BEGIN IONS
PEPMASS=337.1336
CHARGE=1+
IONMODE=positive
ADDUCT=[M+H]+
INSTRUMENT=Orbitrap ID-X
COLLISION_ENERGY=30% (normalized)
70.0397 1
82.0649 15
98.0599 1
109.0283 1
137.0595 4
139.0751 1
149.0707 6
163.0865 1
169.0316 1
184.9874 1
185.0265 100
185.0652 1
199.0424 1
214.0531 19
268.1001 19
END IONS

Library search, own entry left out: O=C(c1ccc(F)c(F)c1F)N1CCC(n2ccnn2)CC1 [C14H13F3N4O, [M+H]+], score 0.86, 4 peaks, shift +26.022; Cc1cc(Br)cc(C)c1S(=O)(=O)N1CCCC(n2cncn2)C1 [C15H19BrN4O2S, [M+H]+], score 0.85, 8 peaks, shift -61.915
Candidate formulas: C15H20N4O3S (+2.1 ppm), C14H25ClN2O3S (-3.3 ppm), C13H22FN2O5P (+3.8 ppm), C12H19ClF2N6O (-4.1 ppm), C13H22F5O2P (-4.3 ppm); 32 CHNOPSFCl formulas within 5 ppm
Which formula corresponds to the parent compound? C15H20N4O3S
Annotation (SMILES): CCOc1ccc(S(=O)(=O)N2CCC(n3ccnn3)CC2)cc1
